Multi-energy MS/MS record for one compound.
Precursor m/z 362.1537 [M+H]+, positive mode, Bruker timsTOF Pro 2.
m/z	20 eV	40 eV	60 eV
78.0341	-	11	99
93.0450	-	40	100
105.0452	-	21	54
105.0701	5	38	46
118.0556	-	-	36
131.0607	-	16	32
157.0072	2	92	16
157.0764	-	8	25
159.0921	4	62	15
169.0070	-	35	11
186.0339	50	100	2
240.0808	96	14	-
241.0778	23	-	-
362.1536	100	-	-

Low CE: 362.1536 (C18H24N3O3S+) most intense. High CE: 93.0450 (C5H5N2+) most intense.
Question: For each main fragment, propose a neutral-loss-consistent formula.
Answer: 169.0070 C6H5N2O2S+; 159.0921 C10H11N2+; 157.0764 C10H9N2+; 157.0072 C5H5N2O2S+; 131.0607 C8H7N2+; 105.0701 C8H9+; 105.0452 C6H5N2+; 93.0450 C5H5N2+
Question: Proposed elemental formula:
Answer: C18H23N3O3S
Question: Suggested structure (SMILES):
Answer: N1(c2ncccc2S(N)(=O)=O)CCC(OCCc2ccccc2)CC1
